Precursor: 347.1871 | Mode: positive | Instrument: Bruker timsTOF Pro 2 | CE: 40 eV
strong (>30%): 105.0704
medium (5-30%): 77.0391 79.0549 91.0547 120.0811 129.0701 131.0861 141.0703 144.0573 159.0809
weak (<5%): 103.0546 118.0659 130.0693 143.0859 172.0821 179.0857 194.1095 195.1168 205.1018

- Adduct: [M+H]+
- Proposed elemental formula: C21H22N4O
- Enter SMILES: Cc1ccccc1C1CC1C(=O)NCc1cccc(Cn2cncn2)c1
